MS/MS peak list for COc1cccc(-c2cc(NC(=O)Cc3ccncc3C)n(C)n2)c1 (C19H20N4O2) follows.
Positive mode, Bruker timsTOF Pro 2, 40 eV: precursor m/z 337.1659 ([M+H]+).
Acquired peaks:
mass	Rel. Int.	ion
77.039	0.024	C6H5+
83.024	0.070
106.066	0.060	C7H8N+
107.073	0.051	C7H9N+
108.081	0.143	C7H10N+
134.060	1.000	C8H8NO+
148.076	0.030
161.095	0.046
173.072	0.025	C10H9N2O+
175.050	0.037
187.078	0.100
189.091	0.201
204.114	0.733	C11H14N3O+
215.069	0.354	C11H9N3O2+
230.093	0.894	C12H12N3O2+
